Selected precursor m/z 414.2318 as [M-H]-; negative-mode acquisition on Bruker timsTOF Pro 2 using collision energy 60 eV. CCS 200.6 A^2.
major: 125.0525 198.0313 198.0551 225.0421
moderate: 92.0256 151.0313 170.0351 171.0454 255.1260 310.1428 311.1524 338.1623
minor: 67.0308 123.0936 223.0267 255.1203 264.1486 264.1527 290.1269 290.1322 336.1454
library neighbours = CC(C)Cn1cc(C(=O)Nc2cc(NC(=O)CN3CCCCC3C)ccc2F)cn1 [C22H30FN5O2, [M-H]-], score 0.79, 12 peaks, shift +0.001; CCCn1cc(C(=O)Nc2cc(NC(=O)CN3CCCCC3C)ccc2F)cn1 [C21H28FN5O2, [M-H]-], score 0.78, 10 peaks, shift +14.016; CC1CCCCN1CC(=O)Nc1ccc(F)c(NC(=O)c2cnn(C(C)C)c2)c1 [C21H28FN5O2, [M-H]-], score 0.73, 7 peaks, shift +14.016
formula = C22H30FN5O2
fragments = 225.0421 C11H5N4O2-, 125.0525 C6H6FN2-, 92.0256 C4H2N3-
name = 1-tert-butyl-N-{2-fluoro-5-[2-(2-methylpiperidin-1-yl)acetamido]phenyl}-1H-pyrazole-4-carboxamide
smiles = CC1CCCCN1CC(=O)Nc1ccc(F)c(NC(=O)c2cnn(C(C)(C)C)c2)c1
